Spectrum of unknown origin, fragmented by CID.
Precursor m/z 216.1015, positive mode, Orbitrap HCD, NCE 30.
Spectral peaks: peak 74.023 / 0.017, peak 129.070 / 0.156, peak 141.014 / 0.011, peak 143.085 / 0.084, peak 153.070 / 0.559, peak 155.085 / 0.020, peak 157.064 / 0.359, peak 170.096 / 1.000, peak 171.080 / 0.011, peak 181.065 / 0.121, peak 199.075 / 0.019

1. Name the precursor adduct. [M+H]+
2. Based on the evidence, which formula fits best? C13H13NO2
3. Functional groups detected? carboxylic acid; primary amine; benzene ring
4. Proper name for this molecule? 3-(2-Naphthyl)-L-alanine
5. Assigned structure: NC(Cc1ccc2ccccc2c1)C(=O)O
